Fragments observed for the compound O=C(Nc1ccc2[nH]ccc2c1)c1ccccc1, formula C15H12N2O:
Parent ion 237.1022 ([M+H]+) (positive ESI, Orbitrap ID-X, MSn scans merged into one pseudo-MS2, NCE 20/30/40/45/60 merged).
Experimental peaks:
MAJOR	237.1027 105.0335 95.0492 77.0386 51.0230
MODERATE	219.0920 134.0601 131.0604 104.0495 53.0386
MINOR	116.0495 107.0492 106.0652 96.0444 89.0386 79.0542 50.0152
